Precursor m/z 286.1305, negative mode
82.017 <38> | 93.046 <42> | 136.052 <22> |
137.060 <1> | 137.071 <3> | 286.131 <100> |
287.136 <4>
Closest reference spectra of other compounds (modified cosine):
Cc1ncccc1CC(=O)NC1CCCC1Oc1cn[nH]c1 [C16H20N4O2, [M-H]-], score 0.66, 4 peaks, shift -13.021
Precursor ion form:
[M-H]-
What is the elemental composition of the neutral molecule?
C14H17N5O2
Structure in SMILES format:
Cc1ncncc1C(=O)NC1CCCC1Oc1cn[nH]c1
Chemical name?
4-methyl-N-[(1S,2R)-2-(1H-pyrazol-4-yloxy)cyclopentyl]pyrimidine-5-carboxamide
MS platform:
Bruker timsTOF Pro 2
CE:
stepped 20/40/60 eV
CCS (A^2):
166.4
